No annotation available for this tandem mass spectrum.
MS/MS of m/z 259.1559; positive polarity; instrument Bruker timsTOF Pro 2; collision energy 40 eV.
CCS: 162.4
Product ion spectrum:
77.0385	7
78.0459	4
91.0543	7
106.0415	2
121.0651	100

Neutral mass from [M+H]+: 259.1559 - 1.0073 = 258.1486 Da.
Of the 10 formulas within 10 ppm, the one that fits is C14H18N4O (+2.2 ppm, RDBE 8).
The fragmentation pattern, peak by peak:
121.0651 C8H9O+, loss of C6H10N4; methoxybenzyl
91.0543 C7H7+, loss of C7H12N4O; benzyl/tropylium
78.0459 C6H6+, loss of C8H13N4O
77.0385 C6H5+, loss of C8H14N4O; phenyl
Substructures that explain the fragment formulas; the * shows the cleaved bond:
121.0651 *Cc1ccc(OC)cc1
91.0543 *Cc1ccc(*)cc1
78.0459 *c1ccc(*)cc1
77.0385 *c1ccc(*)cc1
The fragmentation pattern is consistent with COc1ccc(CNc2nnc(C3CC3)n2C)cc1, formula C14H18N4O.
